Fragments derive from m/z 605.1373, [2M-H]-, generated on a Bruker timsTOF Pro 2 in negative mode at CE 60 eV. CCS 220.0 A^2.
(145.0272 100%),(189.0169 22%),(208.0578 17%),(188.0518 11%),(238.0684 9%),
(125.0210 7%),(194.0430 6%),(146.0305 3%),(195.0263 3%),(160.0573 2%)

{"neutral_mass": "303.0718", "formula": "C13H12F3NO4", "fragments": "238.0684 C12H10F2NO2-, 208.0578 C11H8F2NO-, 188.0518 C11H7FNO-, 145.0272 C7H4F3-, 125.0210 C7H3F2-", "rdbe": "7", "smiles": "O=C(O)C1COCCN1C(=O)c1ccc(C(F)F)cc1F"}
